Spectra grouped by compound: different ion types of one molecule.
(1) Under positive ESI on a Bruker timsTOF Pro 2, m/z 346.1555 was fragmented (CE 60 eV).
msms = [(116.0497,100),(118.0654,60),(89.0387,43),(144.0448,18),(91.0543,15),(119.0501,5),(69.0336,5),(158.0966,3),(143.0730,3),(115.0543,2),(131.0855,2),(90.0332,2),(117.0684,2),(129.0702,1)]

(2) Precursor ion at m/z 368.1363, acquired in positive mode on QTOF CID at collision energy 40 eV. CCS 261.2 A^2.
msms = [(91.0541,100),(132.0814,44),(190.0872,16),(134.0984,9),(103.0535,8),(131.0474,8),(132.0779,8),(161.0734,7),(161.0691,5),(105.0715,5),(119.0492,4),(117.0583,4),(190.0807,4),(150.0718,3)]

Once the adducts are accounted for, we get 345.1482 from 346.1555 as [M+H]+, 345.1471 from 368.1363 as [M+Na]+.
{"formula": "C21H19N3O2", "fragments": "from the [M+H]+ precursor, 144.0448 C9H6NO+, 118.0654 C8H8N+, 116.0497 C8H6N+, 91.0543 C7H7+, 89.0387 C7H5+", "smiles": "Cc1ccc(-c2nc(CCNC(=O)c3cc(C#N)ccc3C)co2)cc1"}
